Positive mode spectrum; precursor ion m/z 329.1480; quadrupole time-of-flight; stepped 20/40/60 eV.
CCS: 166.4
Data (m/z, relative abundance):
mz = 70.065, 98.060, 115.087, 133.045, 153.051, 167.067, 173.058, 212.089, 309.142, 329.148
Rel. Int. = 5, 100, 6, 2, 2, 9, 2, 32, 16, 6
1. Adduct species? [M+H]+
2. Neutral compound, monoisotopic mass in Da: 328.1399
3. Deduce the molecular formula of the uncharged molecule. C16H19F3N2O2
4. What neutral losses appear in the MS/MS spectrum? FH (hydrogen fluoride) to 309.142
5. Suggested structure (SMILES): CC(CC(=O)NC1CC(=O)N(C)C1)c1ccc(C(F)(F)F)cc1
